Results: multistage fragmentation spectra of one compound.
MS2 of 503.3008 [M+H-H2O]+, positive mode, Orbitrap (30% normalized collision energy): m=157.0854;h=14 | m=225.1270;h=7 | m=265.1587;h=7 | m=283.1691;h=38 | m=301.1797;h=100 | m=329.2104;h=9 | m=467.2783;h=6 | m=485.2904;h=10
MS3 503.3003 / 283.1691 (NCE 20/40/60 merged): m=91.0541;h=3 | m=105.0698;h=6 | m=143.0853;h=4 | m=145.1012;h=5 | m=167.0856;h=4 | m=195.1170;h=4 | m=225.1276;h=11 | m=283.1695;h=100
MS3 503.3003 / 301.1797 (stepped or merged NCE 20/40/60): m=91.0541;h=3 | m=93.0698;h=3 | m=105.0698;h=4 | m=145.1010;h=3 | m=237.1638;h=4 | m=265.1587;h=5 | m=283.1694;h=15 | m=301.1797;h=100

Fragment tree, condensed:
C29H43O7+, minus C10H20O5 gives C19H23O2+
C29H43O7+, minus C10H18O4 gives C19H25O3+
1. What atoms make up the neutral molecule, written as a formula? C29H44O8
2. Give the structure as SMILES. CC1OC(=O)C(C)C1CC(O)C(C)(O)C1CCC2(O)C3=CC(=O)C4CC(O)C(O)CC4(C)C3CCC12C
3. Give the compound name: Cyasterone
